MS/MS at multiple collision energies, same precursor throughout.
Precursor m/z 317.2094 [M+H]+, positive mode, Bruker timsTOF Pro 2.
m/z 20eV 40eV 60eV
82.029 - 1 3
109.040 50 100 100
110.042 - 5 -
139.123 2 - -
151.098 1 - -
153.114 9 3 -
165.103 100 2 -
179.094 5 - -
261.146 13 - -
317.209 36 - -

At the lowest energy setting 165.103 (C9H13N2O+) is the base peak; at the highest, 109.040 (C5H5N2O+) is.
Fragment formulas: 261.146 C12H17N6O+, 165.103 C9H13N2O+, 109.040 C5H5N2O+. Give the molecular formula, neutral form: C16H24N6O. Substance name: 1-(1-tert-butyl-5-methyl-1H-pyrazole-4-carbonyl)-2-(1H-1,2,4-triazol-3-yl)piperidine. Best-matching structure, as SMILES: Cc1c(C(=O)N2CCCCC2c2nc[nH]n2)cnn1C(C)(C)C.
